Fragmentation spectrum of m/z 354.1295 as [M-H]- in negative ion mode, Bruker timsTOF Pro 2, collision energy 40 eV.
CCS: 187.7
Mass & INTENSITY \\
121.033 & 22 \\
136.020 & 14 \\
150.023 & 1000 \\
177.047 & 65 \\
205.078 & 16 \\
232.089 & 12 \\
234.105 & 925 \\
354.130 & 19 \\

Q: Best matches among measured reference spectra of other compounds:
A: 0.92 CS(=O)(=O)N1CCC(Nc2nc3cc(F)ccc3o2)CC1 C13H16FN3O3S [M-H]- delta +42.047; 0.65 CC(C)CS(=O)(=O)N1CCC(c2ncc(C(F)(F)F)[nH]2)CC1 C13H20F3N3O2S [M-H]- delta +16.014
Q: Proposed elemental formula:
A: C16H22FN3O3S
Q: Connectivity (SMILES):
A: CC(C)CS(=O)(=O)N1CCC(Nc2nc3cc(F)ccc3o2)CC1
